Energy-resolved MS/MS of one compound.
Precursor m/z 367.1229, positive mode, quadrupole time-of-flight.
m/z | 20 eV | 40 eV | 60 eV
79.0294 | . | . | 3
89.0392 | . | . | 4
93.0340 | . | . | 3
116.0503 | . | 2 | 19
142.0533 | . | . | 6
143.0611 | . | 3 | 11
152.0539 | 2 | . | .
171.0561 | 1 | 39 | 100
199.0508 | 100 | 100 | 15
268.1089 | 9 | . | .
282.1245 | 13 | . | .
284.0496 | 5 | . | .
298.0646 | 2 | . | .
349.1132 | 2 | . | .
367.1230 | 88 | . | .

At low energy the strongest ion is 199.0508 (C11H7N2O2+), but at high energy 171.0561 (C10H7N2O+) outgrows it.
Precursor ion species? [M+H]+. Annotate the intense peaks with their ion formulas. 282.1245 C16H16N3O2+; 199.0508 C11H7N2O2+; 171.0561 C10H7N2O+; 143.0611 C9H7N2+; 116.0503 C8H6N+. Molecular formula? C19H18N4O2S. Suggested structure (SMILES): O=C(c1cccc(Oc2cnccn2)c1)N1CCCCC1c1nccs1.
